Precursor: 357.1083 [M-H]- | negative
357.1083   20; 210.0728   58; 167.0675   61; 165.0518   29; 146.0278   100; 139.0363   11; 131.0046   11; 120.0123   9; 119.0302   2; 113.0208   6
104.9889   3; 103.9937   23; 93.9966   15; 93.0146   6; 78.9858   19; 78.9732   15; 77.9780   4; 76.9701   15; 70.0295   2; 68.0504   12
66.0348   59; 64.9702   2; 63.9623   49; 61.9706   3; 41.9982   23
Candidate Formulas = C16H20F2N2O3S (-1.9 ppm), C14H14N8O4 (+5.0 ppm), C19H22N2OS2 (-5.0 ppm); 49 CHNOPSFCl formulas within 5 ppm
Formula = C16H20F2N2O3S
Diagnostic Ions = 41.9982 = cyanate
Groups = amide, sulfonamide, benzene ring, aryl fluoride
Smiles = CC1(c2ccc(F)c(F)c2)CC1C(=O)NC1CC(NS(C)(=O)=O)C1
Instrument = Orbitrap ID-X, MSn scans merged into one pseudo-MS2
Collision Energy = stepped or merged NCE 20/30/40/60
